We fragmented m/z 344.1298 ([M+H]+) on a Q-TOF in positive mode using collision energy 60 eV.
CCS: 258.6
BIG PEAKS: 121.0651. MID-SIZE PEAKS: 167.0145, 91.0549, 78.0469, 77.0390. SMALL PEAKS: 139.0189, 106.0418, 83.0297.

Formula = C19H18FNO4
Diagnostic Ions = 121.0651 = methoxybenzyl; 77.0390 = phenyl
Name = 4-{cyclopropyl[(4-methoxyphenyl)methyl]carbamoyl}-3-fluorobenzoic acid
Smiles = COc1ccc(CN(C(=O)c2ccc(C(=O)O)cc2F)C2CC2)cc1
